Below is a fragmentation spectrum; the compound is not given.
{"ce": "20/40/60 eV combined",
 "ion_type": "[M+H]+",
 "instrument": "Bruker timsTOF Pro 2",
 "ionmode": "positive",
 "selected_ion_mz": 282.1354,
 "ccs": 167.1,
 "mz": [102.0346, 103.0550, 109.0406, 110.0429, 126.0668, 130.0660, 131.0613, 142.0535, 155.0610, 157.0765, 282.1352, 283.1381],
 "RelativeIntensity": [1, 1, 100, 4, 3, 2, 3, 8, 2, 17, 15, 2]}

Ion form [M+H]+; neutral M computed as 282.1354 - 1.0073 = 281.1281.
A 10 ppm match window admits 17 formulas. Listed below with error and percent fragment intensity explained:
C7H17ClFN9 +0.6 ppm, 86%
C15H15N5O +1.6 ppm, 96%
C12H16FN5O2 -2.4 ppm, 95%
C13H20N3O2P -4.2 ppm, 95%
Tie-break: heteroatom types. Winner C15H15N5O (+1.6 ppm, RDBE 11); runner-up C12H16FN5O2 needs more element kinds.
Reading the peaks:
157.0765 C10H9N2+, loss of C5H7N3O
142.0535 C9H6N2+, loss of C6H10N3O
131.0613 C8H7N2+, loss of C7H9N3O
126.0668 C5H8N3O+, loss of C10H8N2
109.0406 C5H5N2O+, loss of C10H11N3
Substructures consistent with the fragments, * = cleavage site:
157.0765 *CC(C*)Nc1cccc(C#N)c1
131.0613 *C(*)Nc1cccc(C#N)c1
126.0668 *N(*)C(=O)c1ccn(C)n1
109.0406 *C(=O)c1ccn(C)n1
The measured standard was 3-{[1-(1-methyl-1H-pyrazole-3-carbonyl)azetidin-3-yl]amino}benzonitrile (C15H15N5O), SMILES Cn1ccc(C(=O)N2CC(Nc3cccc(C#N)c3)C2)n1.
